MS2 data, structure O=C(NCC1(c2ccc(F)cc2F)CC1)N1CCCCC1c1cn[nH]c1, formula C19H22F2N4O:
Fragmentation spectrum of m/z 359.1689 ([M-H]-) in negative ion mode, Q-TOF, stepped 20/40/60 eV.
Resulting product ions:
WEAK (below 5%):
133.077	119.061
MEDIUM (5-30%):
339.163	150.104	147.048	133.046	106.054
STRONG (above 30% of base peak):
359.169	176.083	162.072
CCS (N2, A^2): 181.5
